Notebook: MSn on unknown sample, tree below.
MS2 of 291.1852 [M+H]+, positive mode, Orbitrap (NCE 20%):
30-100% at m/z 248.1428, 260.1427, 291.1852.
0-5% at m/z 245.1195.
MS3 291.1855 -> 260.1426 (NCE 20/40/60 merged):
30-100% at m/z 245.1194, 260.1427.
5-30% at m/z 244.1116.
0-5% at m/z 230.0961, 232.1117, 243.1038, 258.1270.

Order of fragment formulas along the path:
C20H23N2+ -(CH5N)-> C19H18N+
{"formula": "C20H22N2", "name": "Azatadine", "smiles": "CN1CCC(=C2c3ccccc3CCc3cccnc32)CC1"}
